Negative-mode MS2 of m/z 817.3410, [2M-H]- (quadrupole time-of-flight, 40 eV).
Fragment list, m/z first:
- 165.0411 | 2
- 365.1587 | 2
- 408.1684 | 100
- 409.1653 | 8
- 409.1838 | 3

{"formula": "C21H23N5O4", "fragments": "408.1684 C21H22N5O4-"}
